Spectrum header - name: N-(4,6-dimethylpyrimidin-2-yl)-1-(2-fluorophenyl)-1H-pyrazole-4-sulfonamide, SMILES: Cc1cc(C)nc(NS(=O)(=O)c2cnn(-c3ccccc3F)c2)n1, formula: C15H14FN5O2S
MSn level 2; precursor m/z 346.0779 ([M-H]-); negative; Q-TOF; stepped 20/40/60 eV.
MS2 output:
tall, 30-100% | 141.046 [C9H5N2-]; 161.052 [C9H6FN2-]; 346.078 [C15H13FN5O2S-]
medium, 5-30% | 106.041 [C5H4N3-]; 110.041
short, 0-5% | 159.035; 255.106
Ion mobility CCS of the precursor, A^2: 182.1
